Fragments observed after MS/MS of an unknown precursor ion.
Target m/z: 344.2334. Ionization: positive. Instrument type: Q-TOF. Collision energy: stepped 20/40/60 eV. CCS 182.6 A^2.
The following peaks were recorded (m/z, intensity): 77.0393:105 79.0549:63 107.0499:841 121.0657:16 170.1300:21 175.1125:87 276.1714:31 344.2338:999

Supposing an [M+H]+ ion, M works out to 344.2334 - 1.0073 = 343.2261 Da.
Formula: C20H29N3O2, +0.4 ppm, RDBE 8 (one of 19 candidates at 10 ppm).
Peak-by-peak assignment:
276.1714 C15H22N3O2+, loss of C5H8
175.1125 C12H15O+, loss of C8H15N3O
107.0499 C7H7O+, loss of C13H23N3O
79.0549 C6H7+, loss of C14H23N3O2
77.0393 C6H5+, loss of C14H25N3O2; phenyl
Bond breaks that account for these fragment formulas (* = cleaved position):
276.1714 *Oc1ccccc1CN1CCC(N2CCNC2=O)CC1
175.1125 *Cc1ccccc1OC1CCCC1
107.0499 *Cc1ccccc1O*
79.0549 *c1ccccc1*
Our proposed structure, O=C1NCCN1C1CCN(Cc2ccccc2OC2CCCC2)CC1, matches the formula C20H29N3O2.
